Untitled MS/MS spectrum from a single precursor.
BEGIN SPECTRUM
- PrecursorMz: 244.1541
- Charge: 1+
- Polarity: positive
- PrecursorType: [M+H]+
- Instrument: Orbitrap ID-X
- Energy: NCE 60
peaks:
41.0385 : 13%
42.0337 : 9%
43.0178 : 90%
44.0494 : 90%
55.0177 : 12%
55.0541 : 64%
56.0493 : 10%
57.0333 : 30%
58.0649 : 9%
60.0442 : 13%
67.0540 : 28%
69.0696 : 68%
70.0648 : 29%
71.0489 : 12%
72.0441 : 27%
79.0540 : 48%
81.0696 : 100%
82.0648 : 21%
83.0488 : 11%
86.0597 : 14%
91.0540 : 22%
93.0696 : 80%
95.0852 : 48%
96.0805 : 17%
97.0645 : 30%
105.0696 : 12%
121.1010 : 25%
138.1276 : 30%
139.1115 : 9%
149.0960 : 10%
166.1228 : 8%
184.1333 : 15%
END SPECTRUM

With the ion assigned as [M+H]+, the free molecule has mass 244.1541 - 1.0073 = 243.1468.
A 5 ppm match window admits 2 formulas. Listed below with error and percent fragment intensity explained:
C12H21NO4 -1.0 ppm, 96%
C13H22FNS +4.6 ppm, 72%
Peak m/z 43.0178 is consistent with C2H3O+, a subformula of C12H21NO4 but not of C13H22FNS.
Selected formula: C12H21NO4 (error -1.0 ppm, RDBE 3).
Subformula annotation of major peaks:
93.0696 C7H9+, loss of C5H13NO4
81.0696 C6H9+, loss of C6H13NO4
69.0696 C5H9+, loss of C7H13NO4
44.0494 C2H6N+, loss of C10H16O4
43.0178 C2H3O+, loss of C10H19NO3
Fragments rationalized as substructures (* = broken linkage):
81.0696 *CCCCC(*)C
69.0696 *CCCC(*)C
So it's CC(=O)NC(C)C(=O)CCCCC(C)C(=O)O, which fits C12H21NO4.
So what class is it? Fatty acids and conjugates
